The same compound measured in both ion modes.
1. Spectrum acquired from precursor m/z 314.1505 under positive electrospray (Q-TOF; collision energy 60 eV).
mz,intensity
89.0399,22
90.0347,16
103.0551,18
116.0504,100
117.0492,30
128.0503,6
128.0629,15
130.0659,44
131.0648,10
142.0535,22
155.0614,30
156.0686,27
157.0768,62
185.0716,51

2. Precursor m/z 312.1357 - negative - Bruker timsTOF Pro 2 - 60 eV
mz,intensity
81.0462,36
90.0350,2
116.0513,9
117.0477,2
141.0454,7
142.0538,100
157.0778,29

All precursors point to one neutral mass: 313.1432 from 314.1505 as [M+H]+; 313.1430 from 312.1357 as [M-H]-.
Question: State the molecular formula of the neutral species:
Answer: C17H19N3O3
Question: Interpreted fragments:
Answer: from the [M+H]+ precursor, 185.0716 C11H9N2O+, 157.0768 C10H9N2+, 155.0614 C10H7N2+, 130.0659 C9H8N+, 116.0504 C8H6N+
Question: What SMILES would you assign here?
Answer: Cc1ccn(-c2ccc(C(=O)N3CCCC3CC(=O)O)cc2)n1
Question: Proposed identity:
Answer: 2-[(2S)-1-[4-(3-methyl-1H-pyrazol-1-yl)benzoyl]pyrrolidin-2-yl]acetic acid
